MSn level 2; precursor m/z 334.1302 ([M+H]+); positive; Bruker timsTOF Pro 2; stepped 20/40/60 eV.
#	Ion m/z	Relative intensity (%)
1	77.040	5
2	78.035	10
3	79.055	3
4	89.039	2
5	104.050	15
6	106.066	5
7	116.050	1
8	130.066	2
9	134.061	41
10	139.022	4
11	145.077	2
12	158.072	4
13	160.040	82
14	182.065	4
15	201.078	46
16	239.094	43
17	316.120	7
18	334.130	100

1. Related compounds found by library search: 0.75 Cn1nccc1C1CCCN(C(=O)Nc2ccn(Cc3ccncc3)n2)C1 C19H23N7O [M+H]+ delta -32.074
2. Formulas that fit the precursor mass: C18H15N5O2 (+1.0 ppm), C10H25ClFN5S2 (+1.6 ppm), C16H20N3O3P (-3.9 ppm); 57 CHNOPSFCl formulas within 10 ppm
3. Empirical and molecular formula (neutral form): C18H15N5O2
4. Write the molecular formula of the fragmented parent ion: C18H16N5O2+
5. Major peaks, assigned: 239.094 C13H11N4O+; 201.078 C10H9N4O+; 160.040 C9H6NO2+
6. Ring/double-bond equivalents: 14
7. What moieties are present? amide; pyridine; furan; pyrazole
8. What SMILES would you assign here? Cc1ccc2oc(C(=O)Nc3cc(C)nn3-c3ccccn3)cc2n1
